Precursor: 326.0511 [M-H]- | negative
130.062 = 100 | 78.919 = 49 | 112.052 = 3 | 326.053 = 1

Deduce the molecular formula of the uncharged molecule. C13H18BrN3O2. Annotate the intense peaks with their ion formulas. 130.062 C4H8N3O2-; 78.919 Br-. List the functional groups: amide, primary amine, benzene ring, aryl bromide. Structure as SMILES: O=C(CN)NCC(=O)NC(C)Cc1ccc(Br)cc1. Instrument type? Bruker timsTOF Pro 2. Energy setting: 20/40/60 eV combined. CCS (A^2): 171.9.
